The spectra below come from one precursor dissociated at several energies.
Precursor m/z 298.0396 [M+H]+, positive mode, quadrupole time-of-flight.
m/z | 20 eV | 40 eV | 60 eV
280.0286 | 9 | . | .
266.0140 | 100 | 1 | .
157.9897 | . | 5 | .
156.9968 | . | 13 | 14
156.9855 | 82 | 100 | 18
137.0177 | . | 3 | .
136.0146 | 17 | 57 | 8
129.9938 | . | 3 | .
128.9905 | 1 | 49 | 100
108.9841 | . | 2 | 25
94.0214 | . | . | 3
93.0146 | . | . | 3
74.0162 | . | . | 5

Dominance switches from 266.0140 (C11H6ClFN3O2+) to 128.9905 (C6H3ClF+) across the collision energy range.
fragments: 266.0140 C11H6ClFN3O2+; 156.9855 C7H3ClFO+; 136.0146 C5H2N3O2+; 128.9905 C6H3ClF+; 108.9841 C6H2Cl+
formula: C12H9ClFN3O3
smiles: COC(=O)c1[nH]ncc1NC(=O)c1ccc(F)c(Cl)c1
